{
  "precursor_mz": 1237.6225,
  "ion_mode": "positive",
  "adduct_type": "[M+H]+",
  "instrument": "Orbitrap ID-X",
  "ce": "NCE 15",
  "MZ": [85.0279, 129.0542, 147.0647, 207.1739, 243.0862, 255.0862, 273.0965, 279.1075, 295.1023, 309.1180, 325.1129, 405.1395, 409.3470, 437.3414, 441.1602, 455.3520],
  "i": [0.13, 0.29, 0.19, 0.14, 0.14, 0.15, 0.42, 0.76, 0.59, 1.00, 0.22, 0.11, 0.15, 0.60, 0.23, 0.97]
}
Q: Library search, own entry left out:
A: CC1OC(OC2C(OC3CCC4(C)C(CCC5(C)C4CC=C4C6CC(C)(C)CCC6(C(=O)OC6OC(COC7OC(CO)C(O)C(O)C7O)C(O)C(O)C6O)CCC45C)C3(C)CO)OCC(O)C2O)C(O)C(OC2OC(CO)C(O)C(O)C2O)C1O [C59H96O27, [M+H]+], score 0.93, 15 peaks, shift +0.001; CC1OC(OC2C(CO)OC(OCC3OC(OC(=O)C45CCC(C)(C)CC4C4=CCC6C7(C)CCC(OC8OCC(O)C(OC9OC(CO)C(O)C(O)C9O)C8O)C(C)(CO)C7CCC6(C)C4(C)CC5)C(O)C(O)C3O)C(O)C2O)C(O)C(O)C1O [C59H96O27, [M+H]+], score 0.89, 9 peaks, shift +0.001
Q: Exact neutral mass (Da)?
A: 1236.6139
Q: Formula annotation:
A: C59H96O27
Q: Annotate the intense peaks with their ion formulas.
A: 309.1180 C12H21O9+; 295.1023 C11H19O9+; 279.1075 C11H19O8+
Q: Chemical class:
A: Prenol lipids
Q: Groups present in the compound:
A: ester; alcohol; glycoside
Q: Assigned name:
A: Cauloside F
Q: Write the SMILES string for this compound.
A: CC1OC(OCC2OC(OCC3OC(OC(=O)C45CCC(C)(C)CC4C4=CCC6C7(C)CCC(OC8OCC(O)C(O)C8OC8OC(CO)C(O)C(O)C8O)C(C)(CO)C7CCC6(C)C4(C)CC5)C(O)C(O)C3O)C(O)C(O)C2O)C(O)C(O)C1O
